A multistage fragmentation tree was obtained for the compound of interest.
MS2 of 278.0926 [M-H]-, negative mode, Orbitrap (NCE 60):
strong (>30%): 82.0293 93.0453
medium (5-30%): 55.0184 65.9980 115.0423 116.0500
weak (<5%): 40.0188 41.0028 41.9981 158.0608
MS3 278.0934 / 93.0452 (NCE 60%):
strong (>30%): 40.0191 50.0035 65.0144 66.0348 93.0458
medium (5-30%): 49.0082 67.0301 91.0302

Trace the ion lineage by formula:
C16H12N3O2-, minus C11H7NO2 gives C5H5N2-
Formula	C16H13N3O2
Smiles	Cc1onc(-c2ccccc2)c1C(=O)Nc1ccncc1
